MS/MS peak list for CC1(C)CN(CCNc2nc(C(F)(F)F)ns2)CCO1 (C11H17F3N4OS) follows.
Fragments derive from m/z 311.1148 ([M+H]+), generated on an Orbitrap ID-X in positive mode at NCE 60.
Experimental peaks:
55.0540 [7] (C4H7+)
70.0648 [5] (C4H8N+)
86.0055 [7]
107.9711 [17]
116.1067 [8] (C6H14NO+)
174.0130 [12]
194.0192 [29]
196.0148 [100] (C5H5F3N3S+)
